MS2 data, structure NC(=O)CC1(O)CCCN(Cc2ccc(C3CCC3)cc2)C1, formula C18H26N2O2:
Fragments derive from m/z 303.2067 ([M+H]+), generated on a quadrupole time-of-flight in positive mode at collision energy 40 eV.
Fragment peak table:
91.0551 9
104.0628 11
115.0550 7
117.0708 100
130.0782 2
145.1021 42
